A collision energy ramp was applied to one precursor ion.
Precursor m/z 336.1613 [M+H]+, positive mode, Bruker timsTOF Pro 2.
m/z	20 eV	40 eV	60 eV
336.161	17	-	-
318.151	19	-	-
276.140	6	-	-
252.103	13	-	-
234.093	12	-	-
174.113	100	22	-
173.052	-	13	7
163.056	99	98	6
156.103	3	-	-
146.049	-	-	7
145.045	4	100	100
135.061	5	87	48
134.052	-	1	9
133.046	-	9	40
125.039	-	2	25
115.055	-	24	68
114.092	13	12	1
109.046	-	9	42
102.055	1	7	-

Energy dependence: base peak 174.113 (C8H16NO3+) at low CE -> 145.045 (C10H6F+) at high CE.
1. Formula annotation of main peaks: 318.151 C18H21FNO3+; 252.103 C13H15FNO3+; 234.093 C13H13FNO2+; 174.113 C8H16NO3+; 163.056 C10H8FO+; 145.045 C10H6F+; 135.061 C9H8F+; 133.046 C9H6F+
2. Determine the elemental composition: C18H22FNO4
3. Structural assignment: O=C(O)CCN(C(=O)C1CC1c1cccc(F)c1)C1CCOCC1
4. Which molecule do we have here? 3-{1-[2-(3-fluorophenyl)cyclopropyl]-N-(oxan-4-yl)formamido}propanoic acid
